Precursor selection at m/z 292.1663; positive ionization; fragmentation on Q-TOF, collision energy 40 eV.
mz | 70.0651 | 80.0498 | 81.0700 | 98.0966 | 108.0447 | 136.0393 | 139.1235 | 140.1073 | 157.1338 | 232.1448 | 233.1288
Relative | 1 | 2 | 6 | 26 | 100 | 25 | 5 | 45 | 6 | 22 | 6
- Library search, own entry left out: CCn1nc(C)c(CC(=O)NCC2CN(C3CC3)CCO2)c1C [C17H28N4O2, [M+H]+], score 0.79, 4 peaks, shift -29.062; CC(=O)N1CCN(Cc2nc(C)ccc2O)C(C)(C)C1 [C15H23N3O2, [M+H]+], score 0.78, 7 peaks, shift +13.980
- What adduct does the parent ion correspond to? [M+H]+
- Determine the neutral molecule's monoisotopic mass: 291.1583
- Deduce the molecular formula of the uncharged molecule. C15H21N3O3
- Which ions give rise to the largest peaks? 233.1288 C13H17N2O2+, 232.1448 C13H18N3O+, 157.1338 C8H17N2O+, 140.1073 C8H14NO+, 136.0393 C7H6NO2+, 108.0447 C6H6NO+, 98.0966 C6H12N+, 81.0700 C6H9+
- Structure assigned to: N-({1-[2-(5-hydroxypyridin-2-yl)acetyl]piperidin-2-yl}methyl)acetamide
- Proposed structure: C(C)(=O)NCC1CCCCN1C(=O)Cc1ccc(O)cn1
